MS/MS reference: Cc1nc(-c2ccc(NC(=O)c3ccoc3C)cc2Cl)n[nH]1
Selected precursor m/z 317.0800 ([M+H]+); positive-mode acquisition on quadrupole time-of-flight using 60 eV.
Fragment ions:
# m/e	Relative intensity	Ion
105.0454	0.05
109.0290	1.00	C6H5O2+
133.0636	0.07
141.0220	0.10
142.0065	0.08
146.0716	0.04
154.0059	0.04	C7H5ClNO+
174.0907	0.12	C11H12NO+
181.0410	0.14
209.0595	0.12
210.0437	0.04
235.0383	0.05	C10H8ClN4O+
CCS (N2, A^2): 178.0
